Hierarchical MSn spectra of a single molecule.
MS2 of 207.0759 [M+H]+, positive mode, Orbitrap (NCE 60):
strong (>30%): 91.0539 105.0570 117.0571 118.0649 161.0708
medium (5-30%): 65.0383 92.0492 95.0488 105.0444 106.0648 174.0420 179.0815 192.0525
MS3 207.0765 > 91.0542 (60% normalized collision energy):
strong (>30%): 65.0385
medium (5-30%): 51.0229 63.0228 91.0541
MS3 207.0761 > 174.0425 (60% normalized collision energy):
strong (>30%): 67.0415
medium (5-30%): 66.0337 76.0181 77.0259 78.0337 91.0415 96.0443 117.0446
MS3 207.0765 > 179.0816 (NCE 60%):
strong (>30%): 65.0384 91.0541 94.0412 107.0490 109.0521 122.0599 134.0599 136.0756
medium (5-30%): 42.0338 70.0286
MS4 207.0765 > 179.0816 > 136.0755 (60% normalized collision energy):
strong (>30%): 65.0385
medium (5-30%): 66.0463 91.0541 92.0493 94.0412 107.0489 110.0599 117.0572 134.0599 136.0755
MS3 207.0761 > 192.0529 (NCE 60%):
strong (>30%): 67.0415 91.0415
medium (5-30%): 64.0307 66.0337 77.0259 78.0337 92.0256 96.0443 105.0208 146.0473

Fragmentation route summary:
C10H11N2O3+ -(CH5O)-> C9H6N2O2+
C10H11N2O3+ -(CO)-> C9H11N2O2+ -(CHNO)-> C8H10NO+
C10H11N2O3+ -(CH3)-> C9H8N2O3+
{"formula": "C10H10N2O3", "smiles": "O=C(O)c1cccc(N2CCNC2=O)c1"}
